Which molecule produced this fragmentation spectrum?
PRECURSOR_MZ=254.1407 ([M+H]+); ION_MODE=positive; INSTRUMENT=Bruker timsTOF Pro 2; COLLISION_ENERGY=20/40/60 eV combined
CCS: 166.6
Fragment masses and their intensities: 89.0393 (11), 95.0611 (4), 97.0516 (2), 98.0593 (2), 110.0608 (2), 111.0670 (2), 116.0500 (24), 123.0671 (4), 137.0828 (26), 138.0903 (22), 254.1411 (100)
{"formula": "C14H15N5", "smiles": "N#Cc1cccc(CNc2nnc3n2CCCC3)c1"}
